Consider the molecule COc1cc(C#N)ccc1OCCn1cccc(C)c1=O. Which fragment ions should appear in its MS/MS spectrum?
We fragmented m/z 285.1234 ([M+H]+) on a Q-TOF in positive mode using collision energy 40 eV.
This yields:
mass_to_charge = { 65.0396,80.0502,81.0576,90.0338,92.0499,102.0340,108.0807,109.0526,120.0453,136.0761,146.0246,148.0400 };
intensity = { 0.035,0.145,0.066,0.023,0.873,0.023,0.036,0.443,0.032,1.000,0.038,0.095 };
label = ["","C5H6N+","C5H7N+","C6H4N+","C6H6N+","C7H4N+","C7H10N+","C6H7NO+","C7H6NO+","C8H10NO+","C8H4NO2+","C8H6NO2+"]
